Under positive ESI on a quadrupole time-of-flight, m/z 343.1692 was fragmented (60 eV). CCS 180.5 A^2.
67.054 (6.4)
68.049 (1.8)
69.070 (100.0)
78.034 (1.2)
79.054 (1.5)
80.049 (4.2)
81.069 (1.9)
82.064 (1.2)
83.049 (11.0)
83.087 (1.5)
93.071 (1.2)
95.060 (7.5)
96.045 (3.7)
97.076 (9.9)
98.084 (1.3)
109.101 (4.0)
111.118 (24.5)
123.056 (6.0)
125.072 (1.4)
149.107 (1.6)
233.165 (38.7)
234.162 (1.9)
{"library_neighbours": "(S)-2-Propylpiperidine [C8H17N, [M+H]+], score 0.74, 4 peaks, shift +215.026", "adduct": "[M+H]+", "formula": "C16H26N2O4S", "fragments": "233.165 C14H21N2O+, 111.118 C8H15+, 69.070 C5H9+", "groups": "sulfone", "smiles": "CC1(C)CCC(c2nc(C3(S(C)(=O)=O)CCOCC3)no2)CC1"}
